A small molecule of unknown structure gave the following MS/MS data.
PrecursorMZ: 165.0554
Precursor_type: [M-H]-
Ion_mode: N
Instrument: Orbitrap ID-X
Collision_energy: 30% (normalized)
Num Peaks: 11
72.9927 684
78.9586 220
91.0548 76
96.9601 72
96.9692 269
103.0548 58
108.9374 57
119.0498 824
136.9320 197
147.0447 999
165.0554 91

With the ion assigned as [M-H]-, the free molecule has mass 165.0554 + 1.0073 = 166.0627.
Of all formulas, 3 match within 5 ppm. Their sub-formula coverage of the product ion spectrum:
C7H12F2S -0.6 ppm, 20%
C9H10O3 -1.9 ppm, 76%
C4H11ClN4O +3.2 ppm, 0%
m/z 147.0447 fits C9H7O2- from C9H10O3 but has no sub-formula in C7H12F2S.
With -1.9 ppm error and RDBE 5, C9H10O3 fits the fragments better than the alternatives.
Observed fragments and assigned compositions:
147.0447 C9H7O2-, loss of water (H2O)
119.0498 C8H7O-, loss of formic acid (or H2O + CO) (CH2O2)
103.0548 C8H7-, loss of CH2O3
91.0548 C7H7-, loss of C2H2O3
72.9927 C2HO3-, loss of toluene (C7H8)
Pieces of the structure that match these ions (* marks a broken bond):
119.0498 *C(O)Cc1ccccc1
103.0548 *C(*)Cc1ccccc1
91.0548 *Cc1ccccc1
72.9927 *C(O)C(=O)O
The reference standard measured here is DL-3-Phenyllactic acid, C9H10O3, O=C(O)C(O)Cc1ccccc1.
